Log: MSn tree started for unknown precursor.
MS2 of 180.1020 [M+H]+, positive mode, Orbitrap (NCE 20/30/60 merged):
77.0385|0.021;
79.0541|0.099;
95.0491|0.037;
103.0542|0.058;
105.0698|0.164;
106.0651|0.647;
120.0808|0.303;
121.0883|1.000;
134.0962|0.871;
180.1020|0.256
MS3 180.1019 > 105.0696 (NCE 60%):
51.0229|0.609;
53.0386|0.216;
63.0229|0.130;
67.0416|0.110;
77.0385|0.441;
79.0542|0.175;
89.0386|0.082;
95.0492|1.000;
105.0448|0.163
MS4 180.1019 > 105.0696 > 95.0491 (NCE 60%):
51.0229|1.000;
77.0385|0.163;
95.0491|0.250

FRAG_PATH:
C10H14NO2+ -(C2H5NO2)-> C8H9+
Which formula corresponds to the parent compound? C10H13NO2
Annotated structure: c1(C)cccc(C)c1NCC(=O)O
